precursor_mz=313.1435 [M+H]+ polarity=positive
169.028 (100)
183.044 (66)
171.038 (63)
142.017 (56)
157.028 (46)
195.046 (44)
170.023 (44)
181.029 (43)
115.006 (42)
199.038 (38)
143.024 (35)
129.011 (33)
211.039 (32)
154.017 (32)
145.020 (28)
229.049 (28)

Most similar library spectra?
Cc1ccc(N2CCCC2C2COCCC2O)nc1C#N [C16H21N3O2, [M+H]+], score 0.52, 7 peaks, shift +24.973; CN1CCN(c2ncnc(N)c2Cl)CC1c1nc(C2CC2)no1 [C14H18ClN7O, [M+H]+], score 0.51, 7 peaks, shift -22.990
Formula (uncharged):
C14H21ClN4O2
Parent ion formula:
C14H22ClN4O2+
What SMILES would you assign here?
CC1CC(O)CN1c1ncc(Cl)c(N2CC(O)CC2C)n1
Instrument:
Bruker timsTOF Pro 2
Which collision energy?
60 eV
CCS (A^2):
173.7
